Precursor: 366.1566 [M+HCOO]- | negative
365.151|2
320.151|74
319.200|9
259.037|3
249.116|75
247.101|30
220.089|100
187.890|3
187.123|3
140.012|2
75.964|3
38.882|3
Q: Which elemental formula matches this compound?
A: C18H19N5O
Q: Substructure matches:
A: urea; benzene ring; pyridine; pyrazole
Q: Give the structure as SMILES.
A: c1(-n2cc(CNC(=O)NCC)c(-c3ccncc3)n2)ccccc1
Q: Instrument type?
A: Bruker timsTOF Pro 2
Q: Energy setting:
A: stepped 20/40/60 eV
Q: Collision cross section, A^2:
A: 193.8
